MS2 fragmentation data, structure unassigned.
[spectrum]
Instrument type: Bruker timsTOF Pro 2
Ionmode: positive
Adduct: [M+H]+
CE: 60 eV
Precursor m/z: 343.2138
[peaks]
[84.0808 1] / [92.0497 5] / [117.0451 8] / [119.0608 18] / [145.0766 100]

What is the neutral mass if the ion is [M+H]+? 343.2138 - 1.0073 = 342.2065 Da.
Taking C19H26N4O2 from the 33 candidates at 10 ppm (+2.8 ppm error, RDBE 9).
Explained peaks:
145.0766 C9H9N2+, loss of C10H18N2O2
119.0608 C7H7N2+, loss of C12H20N2O2
117.0451 C7H5N2+, loss of C12H22N2O2
92.0497 C6H6N+, loss of C13H21N3O2
Fragment-to-structure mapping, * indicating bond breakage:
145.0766 *Cc1cn2c(C)cccc2n1
119.0608 *c1cn2c(*)cccc2n1
117.0451 *c1cn2c(*)cccc2n1
Compound: Cc1cccc2nc(CNC(=O)N3CCC(OCC4CC4)CC3)cn12; Formula: C19H26N4O2
